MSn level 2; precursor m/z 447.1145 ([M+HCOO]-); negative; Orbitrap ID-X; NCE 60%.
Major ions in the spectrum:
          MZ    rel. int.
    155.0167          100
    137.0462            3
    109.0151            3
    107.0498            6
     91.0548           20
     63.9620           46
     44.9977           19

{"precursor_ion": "C20H20FN4O5S-", "formula": "C19H19FN4O3S", "rdbe": "12", "smiles": "Fc1cccc(Cn2cnc(NC(=O)CCS(=O)(=O)c3ccc(C)cc3)n2)c1"}
